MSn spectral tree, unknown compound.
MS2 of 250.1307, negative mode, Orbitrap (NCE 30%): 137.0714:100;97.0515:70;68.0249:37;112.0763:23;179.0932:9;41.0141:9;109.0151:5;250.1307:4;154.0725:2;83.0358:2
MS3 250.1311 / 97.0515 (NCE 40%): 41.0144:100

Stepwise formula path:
C11H16N5O2-, minus C8H11NO2 gives C3H5N4-
Precursor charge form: [M-H]-
What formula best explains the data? C11H17N5O2
Any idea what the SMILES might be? C1CC1CCC(=O)Nc1ncn(CC(=O)NC)n1
